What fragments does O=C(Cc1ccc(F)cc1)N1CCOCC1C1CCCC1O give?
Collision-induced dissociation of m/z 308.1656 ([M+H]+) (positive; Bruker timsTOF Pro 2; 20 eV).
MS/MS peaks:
86.0603 28 "C4H8NO+"; 109.0449 7 "C7H6F+"; 154.1230 64 "C9H16NO+"; 172.1340 9 "C9H18NO2+"; 180.0823 12 "C10H11FNO+";
222.0927 29 "C12H13FNO2+"; 290.1555 100 "C17H21FNO2+"; 308.1659 19 "C17H23FNO3+"
